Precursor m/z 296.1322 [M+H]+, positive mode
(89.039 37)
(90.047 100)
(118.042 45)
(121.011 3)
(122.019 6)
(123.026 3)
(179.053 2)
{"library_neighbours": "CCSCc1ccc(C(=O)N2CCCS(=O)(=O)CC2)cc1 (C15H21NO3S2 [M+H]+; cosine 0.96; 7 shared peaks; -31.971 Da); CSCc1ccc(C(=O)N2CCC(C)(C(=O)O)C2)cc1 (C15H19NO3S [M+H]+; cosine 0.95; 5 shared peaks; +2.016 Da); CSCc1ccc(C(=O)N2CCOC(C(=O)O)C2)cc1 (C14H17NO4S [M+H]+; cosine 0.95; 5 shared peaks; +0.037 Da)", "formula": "C15H21NO3S", "smiles": "C(=O)(NCC(C)(C)C(=O)O)c1ccc(CSCC)cc1", "instrument": "Bruker timsTOF Pro 2", "collision_energy": "60 eV", "ccs": "175.8"}
